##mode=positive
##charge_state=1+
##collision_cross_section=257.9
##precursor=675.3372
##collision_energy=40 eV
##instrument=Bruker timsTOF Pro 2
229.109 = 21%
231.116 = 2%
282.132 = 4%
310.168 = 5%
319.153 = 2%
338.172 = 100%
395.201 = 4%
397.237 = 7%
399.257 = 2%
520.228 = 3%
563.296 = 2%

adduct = [2M+H]+
formula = C17H19N7O
fragments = 338.172 C17H20N7O+; 229.109 C12H13N4O+
smiles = O=C(c1ccc2nncn2c1)N1CCCC1Cn1cc(C2CC2)nn1
